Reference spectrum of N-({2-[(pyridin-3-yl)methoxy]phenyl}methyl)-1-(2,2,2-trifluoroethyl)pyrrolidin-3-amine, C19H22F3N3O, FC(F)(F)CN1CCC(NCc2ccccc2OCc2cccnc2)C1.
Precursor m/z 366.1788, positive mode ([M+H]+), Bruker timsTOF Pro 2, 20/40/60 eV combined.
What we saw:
MZ=65.039|INT=4 [C5H5+]
MZ=92.050|INT=71 [C6H6N+]
MZ=154.066|INT=5
MZ=167.075|INT=9
MZ=170.097|INT=10
MZ=183.069|INT=7 [C12H9NO+]
MZ=198.092|INT=100 [C13H12NO+]
MZ=366.179|INT=22 [C19H23F3N3O+]
CCS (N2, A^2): 177.0
